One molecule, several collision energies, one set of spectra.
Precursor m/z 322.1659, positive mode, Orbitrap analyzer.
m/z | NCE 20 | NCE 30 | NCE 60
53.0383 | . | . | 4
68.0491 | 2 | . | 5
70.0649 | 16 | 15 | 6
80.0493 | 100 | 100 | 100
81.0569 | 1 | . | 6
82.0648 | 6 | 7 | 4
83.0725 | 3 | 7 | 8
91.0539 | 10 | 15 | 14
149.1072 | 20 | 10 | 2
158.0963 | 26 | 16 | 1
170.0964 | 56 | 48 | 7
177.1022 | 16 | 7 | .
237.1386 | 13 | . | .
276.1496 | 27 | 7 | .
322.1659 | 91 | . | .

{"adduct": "[M+H]+", "formula": "C18H19N5O", "smiles": "O=C(Cn1cccc1)N1CCC(n2cc(-c3ccccc3)nn2)C1"}
